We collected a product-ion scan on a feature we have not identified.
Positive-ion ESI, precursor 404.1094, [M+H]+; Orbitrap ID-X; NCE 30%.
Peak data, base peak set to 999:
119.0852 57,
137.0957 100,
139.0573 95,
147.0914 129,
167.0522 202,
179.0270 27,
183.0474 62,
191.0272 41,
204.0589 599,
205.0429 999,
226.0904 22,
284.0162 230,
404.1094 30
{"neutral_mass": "403.1024", "precursor_ion": "C19H22N3O3S2+", "fragments": "205.0429 C10H9N2OS+; 204.0589 C10H10N3S+; 167.0522 C9H11OS+", "formula": "C19H21N3O3S2", "smiles": "Cc1cc(C)c(S(=O)(=O)NCCn2nc(-c3cccs3)ccc2=O)cc1C"}
